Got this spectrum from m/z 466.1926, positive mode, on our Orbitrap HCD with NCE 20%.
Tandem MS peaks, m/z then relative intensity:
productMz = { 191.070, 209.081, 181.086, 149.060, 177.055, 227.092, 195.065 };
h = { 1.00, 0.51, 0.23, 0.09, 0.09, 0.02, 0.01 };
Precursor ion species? [M+NH4]+
What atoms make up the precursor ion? C19H32NO12+
Fragment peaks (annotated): 209.081 C11H13O4+, 191.070 C11H11O3+, 181.086 C10H13O3+, 177.055 C10H9O3+, 149.060 C9H9O2+
Fragment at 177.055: C10H9O3+
m/z 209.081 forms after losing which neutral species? C8H19NO8
Deduce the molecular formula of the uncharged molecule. C19H28O12
How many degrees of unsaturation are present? 6
Predicted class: Terpene glycosides
Where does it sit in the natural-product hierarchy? Terpenoids; Monoterpenoids
Functional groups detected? ester, alcohol, methoxy, glycoside
Predicted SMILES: C1(CO)OC(OC2OC=C(C(=O)OC)C3C(O)CC(C)(OC(C)=O)C23)C(O)C(O)C1O
State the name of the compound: 8-O-Acetyl shanzhiside methyl ester
Taxa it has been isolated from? Barleria lupulina, Barleria prionitis and 8 more
